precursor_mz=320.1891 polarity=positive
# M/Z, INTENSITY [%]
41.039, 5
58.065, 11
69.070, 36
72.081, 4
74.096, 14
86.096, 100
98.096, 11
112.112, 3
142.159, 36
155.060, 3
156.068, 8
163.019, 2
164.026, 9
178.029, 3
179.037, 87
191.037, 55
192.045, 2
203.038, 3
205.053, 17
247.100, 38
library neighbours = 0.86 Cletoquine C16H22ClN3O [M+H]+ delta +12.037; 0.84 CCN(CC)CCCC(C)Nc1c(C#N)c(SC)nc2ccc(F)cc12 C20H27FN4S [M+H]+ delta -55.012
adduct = [M+H]+
neutral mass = 319.1815
candidate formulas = C15H29NO4S (+0.3 ppm), C18H26ClN3 (+0.9 ppm), C14H27FN3O2P (-2.1 ppm), C8H24ClF2N9 (+2.2 ppm), C15H27ClFN3O (-2.6 ppm); 11 CHNOPSFCl formulas within 5 ppm
formula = C18H26ClN3
smiles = CCN(CC)CCCC(C)Nc1ccnc2cc(Cl)ccc12
name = Chloroquine
instrument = Orbitrap ID-X
collision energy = NCE 60%
